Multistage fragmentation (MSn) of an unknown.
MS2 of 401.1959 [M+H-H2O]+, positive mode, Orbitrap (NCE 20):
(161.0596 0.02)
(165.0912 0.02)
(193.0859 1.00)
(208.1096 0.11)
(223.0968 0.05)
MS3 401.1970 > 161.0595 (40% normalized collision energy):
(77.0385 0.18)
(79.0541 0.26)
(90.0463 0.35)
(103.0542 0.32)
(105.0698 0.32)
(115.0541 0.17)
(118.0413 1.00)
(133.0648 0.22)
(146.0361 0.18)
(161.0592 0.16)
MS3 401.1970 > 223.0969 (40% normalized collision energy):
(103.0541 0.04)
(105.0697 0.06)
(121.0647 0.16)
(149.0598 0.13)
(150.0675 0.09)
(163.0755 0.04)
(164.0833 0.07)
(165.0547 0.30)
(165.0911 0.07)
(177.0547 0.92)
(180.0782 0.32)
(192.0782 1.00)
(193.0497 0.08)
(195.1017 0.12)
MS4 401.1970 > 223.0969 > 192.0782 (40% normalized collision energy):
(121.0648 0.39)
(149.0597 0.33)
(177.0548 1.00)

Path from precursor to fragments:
C23H29O6+ -(C13H20O4)-> C10H9O2+
C23H29O6+ -(C11H14O2)-> C12H15O4+ -(CH3O)-> C11H12O3+
Question: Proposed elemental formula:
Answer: C23H30O7
Question: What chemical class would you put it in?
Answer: Lignans, neolignans and related compounds
Question: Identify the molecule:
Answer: 2-(4-Allyl-2,6-dimethoxyphenoxy)-1-(3,4,5-trimethoxyphenyl)-1-propanol
Question: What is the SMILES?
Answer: C=CCc1cc(OC)c(OC(C)C(O)c2cc(OC)c(OC)c(OC)c2)c(OC)c1
